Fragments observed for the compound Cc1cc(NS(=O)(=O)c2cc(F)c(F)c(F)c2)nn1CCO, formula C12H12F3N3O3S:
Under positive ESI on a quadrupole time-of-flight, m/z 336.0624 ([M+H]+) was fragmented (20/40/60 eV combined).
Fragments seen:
**minor, ≤ 5 %** 83.061 [C4H7N2+] / 96.056 / 140.082 [C6H10N3O+]
**intermediate, 5–30 %** 81.046 / 97.064 / 141.090
**dominant, > 30 %** 110.072 / 336.063 [C12H13F3N3O3S+]
